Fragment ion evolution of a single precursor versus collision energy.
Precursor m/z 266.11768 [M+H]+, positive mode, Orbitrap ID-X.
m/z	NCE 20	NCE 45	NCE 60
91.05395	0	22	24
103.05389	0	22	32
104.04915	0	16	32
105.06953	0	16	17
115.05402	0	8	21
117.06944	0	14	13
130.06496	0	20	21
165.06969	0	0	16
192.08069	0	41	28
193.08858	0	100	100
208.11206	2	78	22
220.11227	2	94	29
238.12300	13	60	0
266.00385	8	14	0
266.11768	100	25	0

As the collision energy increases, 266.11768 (C17H16NO2+) gives way to 193.08858 (C14H11N+) as the dominant ion.
Which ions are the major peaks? 238.12300 C16H16NO+; 220.11227 C16H14N+; 208.11206 C15H14N+; 193.08858 C14H11N+; 192.08069 C14H10N+; 165.06969 C13H9+; 130.06496 C9H8N+; 115.05402 C9H7+
Neutral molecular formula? C17H15NO2
Top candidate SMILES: O=C1CC(N=C(c2ccccc2)c2ccccc2)CO1
